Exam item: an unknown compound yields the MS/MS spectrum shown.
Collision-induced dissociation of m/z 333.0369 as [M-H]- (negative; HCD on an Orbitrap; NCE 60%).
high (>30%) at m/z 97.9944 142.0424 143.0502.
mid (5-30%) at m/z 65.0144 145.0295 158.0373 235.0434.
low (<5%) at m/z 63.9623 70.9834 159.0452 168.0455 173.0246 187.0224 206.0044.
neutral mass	334.0446
precursor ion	C15H13N2O3S2-
fragments	235.0434 C12H11O3S-, 143.0502 C10H7O-, 142.0424 C10H6O-, 97.9944 C3H2N2S-
formula	C15H14N2O3S2
rdbe	10
groups	aniline nitrogen; sulfonamide; benzene ring; thiazole
smiles	CCOc1ccc(S(=O)(=O)Nc2nccs2)c2ccccc12
